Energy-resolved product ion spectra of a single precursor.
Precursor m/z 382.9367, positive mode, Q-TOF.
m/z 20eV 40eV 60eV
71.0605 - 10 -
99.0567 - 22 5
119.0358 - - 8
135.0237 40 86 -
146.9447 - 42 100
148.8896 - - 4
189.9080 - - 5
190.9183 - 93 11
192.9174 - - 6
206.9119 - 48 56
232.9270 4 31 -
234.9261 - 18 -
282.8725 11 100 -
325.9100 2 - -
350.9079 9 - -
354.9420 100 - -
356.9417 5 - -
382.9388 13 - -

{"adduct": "[M+H]+", "fragments": "354.9420 C9H12BrN2O4S2+; 282.8725 C6H4BrO4S2+; 206.9119 C5H4BrO2S+; 135.0237 C3H7N2O2S+; 99.0567 C4H7N2O+; 71.0605 C3H7N2+", "formula": "C10H11BrN2O5S2", "smiles": "c1(S(=O)(=O)N2CCNC(=O)C2)sc(C(=O)OC)cc1Br"}
